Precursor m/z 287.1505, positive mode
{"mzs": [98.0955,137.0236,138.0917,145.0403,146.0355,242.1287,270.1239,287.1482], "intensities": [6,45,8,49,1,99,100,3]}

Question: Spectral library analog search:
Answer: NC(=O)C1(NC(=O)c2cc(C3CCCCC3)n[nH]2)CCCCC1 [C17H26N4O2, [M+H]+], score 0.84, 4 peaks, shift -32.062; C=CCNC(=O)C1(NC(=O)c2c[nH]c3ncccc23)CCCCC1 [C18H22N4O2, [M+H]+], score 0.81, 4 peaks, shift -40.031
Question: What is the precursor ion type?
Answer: [M+H]+
Question: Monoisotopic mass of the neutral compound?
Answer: 286.1430
Question: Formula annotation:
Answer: C15H18N4O2
Question: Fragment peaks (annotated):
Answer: 270.1239 C15H16N3O2+, 242.1287 C14H16N3O+, 145.0403 C8H5N2O+
Question: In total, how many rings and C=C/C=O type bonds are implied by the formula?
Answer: 9
Question: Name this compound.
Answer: 4-methyl-1-{1H-pyrrolo[2,3-b]pyridine-2-carbonyl}piperidine-2-carboxamide
Question: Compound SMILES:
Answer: CC1CCN(C(=O)c2cc3cccnc3[nH]2)C(C(N)=O)C1
Question: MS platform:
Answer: Bruker timsTOF Pro 2
Question: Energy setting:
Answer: 20 eV
Question: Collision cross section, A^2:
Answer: 168.2
